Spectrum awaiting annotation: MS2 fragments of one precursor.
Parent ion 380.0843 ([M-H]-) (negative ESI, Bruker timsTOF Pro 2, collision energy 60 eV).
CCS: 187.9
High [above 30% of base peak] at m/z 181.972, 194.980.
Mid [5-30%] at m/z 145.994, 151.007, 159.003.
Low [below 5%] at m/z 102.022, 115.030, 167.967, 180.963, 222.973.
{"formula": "C17H20ClN3O3S", "smiles": "C1CN(C(=O)CSc2nc3ccc(Cl)cc3[nH]2)CCC1C(=O)OCC"}
